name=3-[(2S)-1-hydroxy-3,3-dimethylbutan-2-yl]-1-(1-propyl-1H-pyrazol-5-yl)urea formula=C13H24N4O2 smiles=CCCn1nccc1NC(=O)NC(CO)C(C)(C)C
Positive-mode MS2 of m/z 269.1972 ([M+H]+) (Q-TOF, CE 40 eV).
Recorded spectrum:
INTENSE, above 30% of base peak:
84.0557 110.0354 126.1032
MODERATE, 5-30%:
152.0823
FAINT, below 5%:
82.0399
Ion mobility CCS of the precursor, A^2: 165.8
